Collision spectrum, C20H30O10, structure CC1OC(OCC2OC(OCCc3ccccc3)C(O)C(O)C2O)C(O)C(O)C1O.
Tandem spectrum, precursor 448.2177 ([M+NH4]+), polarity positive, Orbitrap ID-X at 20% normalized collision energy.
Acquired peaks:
Dominant: 85.0282 / 129.0545 / 147.0653. Intermediate: 71.0489 / 127.0389 / 145.0496 / 164.0919 / 309.1194.
